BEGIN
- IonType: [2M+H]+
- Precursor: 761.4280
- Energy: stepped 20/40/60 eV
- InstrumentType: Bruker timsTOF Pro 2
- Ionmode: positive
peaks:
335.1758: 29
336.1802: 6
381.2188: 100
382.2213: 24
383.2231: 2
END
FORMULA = C23H28N2O3
PRECURSOR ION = C46H57N4O6+
SMILES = CCOC(=O)c1[nH]c(C)c(C(=O)N2C3CCC2CC(c2ccccc2)C3)c1C
